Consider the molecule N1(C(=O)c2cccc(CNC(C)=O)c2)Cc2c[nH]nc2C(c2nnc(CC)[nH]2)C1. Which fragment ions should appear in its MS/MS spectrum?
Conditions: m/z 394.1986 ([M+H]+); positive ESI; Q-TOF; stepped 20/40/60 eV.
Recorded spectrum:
[202.110, 100] [394.199, 60] [176.072, 20] [106.066, 10] [175.099, 6]
[134.062, 5] [190.110, 3] [174.104, 3] [119.059, 2] [185.083, 2]
Collision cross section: 192.4
